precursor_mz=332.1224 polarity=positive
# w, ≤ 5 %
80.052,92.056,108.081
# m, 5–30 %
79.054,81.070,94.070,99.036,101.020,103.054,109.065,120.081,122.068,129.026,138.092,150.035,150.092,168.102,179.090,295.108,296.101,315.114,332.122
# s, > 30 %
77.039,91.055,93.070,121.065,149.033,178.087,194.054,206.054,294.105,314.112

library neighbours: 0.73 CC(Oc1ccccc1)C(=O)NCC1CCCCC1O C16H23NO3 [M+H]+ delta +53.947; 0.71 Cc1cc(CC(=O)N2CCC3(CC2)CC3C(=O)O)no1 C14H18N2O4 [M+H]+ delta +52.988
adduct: [M+H]+
candidate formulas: C14H16F3N3O3 (+2.3 ppm), C11H18ClN7O3 (-2.5 ppm), C10H23FN3O4PS (+6.1 ppm), C12H16ClF2N7 (+8.3 ppm); 58 CHNOPSFCl formulas within 10 ppm
formula: C14H16F3N3O3
fragments: 314.112 C14H15F3N3O2+, 149.033 C5H4F3N2+, 121.065 C8H9O+
smiles: O=C(O)C1CC12CCN(C(=O)Cn1ccc(C(F)(F)F)n1)CC2
instrument: Bruker timsTOF Pro 2
collision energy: stepped 20/40/60 eV
ccs: 170.2
